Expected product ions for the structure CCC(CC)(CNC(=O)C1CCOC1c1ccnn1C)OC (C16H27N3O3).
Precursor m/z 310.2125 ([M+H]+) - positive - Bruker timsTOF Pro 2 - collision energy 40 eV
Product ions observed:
large at m/z 153.103 [C8H13N2O+].
medium at m/z 69.033 [C4H5O+] 94.065 [C6H8N+] 95.061 [C5H7N2+] 100.113 [C6H14N+] 122.084 [C7H10N2+] 123.092 [C7H11N2+] 135.092 [C8H11N2+].
CCS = 180.7
